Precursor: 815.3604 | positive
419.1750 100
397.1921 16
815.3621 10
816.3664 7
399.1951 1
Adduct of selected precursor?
[2M+Na]+
Suggest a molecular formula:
C23H25FN2O3
MS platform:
Bruker timsTOF Pro 2
Collision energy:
20 eV
CCS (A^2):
277.1
